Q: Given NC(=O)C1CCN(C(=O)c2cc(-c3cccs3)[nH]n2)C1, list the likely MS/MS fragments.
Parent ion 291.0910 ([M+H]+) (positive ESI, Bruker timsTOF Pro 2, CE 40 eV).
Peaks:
strong (>30%): 177.0124 [C8H5N2OS+]
medium (5-30%): 97.0110 98.0605 [C5H8NO+] 115.0870 [C5H11N2O+] 121.0112 122.0065
weak (<5%): 149.0168 [C7H5N2S+] 179.0085
